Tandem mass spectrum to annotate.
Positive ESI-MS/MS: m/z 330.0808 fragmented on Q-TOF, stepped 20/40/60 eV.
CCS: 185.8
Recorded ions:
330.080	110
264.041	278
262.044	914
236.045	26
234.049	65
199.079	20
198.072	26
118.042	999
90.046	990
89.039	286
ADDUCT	[M+H]+
FORMULA	C17H13ClFN3O
SMILES	O=C(Nc1ccc(Cl)cc1F)c1ccc(Cn2cccn2)cc1
